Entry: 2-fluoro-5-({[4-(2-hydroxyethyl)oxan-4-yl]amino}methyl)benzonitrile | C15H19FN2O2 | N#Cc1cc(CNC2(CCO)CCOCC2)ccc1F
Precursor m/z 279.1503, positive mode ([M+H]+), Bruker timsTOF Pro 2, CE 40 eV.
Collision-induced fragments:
| m/z | I(rel) |
| --- | --- |
| 77.0400 | 25 |
| 79.0554 | 19 |
| 81.0713 | 36 |
| 91.0555 | 24 |
| 93.0711 | 21 |
| 99.0819 | 3 |
| 107.0302 | 5 |
| 114.0344 | 2 |
| 134.0409 | 100 |
| 151.0675 | 19 |
